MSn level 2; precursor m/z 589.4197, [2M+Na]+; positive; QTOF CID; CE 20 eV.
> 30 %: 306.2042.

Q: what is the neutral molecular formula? C16H29NO3
Major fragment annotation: 306.2042 C16H29NNaO3+
Anyone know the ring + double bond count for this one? 3
